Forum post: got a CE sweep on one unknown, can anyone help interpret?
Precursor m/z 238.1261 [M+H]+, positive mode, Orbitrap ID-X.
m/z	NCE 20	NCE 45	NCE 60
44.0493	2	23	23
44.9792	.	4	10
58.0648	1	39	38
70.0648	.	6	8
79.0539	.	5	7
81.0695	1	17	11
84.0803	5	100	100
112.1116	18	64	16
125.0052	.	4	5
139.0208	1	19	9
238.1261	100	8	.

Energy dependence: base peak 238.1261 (C13H20NOS+) at low CE -> 84.0803 (C5H10N+) at high CE.
MS2 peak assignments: 139.0208 C7H7OS+; 112.1116 C7H14N+; 84.0803 C5H10N+; 81.0695 C6H9+; 58.0648 C3H8N+; 44.9792 CHS+; 44.0493 C2H6N+
Give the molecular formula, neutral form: C13H19NOS
Structure, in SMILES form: CN1CCCC1CCSc1ccc(O)cc1
